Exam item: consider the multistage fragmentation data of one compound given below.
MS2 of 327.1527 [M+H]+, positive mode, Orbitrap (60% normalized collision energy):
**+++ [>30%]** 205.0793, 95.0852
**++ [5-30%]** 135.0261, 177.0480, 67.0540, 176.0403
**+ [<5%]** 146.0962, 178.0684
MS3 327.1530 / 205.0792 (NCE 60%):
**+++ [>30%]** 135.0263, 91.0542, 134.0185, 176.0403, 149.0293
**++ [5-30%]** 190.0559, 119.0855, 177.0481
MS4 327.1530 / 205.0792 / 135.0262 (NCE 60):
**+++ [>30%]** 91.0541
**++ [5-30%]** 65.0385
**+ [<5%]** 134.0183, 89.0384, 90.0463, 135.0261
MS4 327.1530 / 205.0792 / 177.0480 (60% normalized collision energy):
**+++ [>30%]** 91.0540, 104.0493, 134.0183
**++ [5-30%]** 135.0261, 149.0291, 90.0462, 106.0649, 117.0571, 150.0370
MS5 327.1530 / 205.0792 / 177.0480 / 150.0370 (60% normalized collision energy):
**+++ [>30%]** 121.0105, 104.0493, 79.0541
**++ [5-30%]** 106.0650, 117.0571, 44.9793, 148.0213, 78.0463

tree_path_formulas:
C19H23N2OS+, minus C8H10O gives C11H13N2S+, minus C2H4 gives C9H9N2S+, minus CHN gives C8H8NS+
1. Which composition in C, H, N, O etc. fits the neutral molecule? C19H22N2OS
2. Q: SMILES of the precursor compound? CCc1ccc(-c2csc(NC(=O)C3CC4CCC3C4)n2)cc1
